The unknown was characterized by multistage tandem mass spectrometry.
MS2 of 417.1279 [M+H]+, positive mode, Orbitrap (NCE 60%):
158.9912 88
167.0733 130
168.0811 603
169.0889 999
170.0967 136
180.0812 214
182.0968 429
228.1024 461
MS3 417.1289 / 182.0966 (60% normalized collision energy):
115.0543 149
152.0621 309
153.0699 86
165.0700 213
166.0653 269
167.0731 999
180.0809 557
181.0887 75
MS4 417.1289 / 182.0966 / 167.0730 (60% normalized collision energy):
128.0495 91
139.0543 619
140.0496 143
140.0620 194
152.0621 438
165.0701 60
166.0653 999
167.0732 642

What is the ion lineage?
C21H22FN2O4S+, minus C8H10FNO4S gives C13H12N+, minus CH3 gives C12H9N+
{"formula": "C21H21FN2O4S", "class": "Indoles and derivatives / Carbazoles", "smiles": "CN(C1CCc2c(c3ccccc3n2CC(=O)O)C1)S(=O)(=O)c1ccc(F)cc1"}
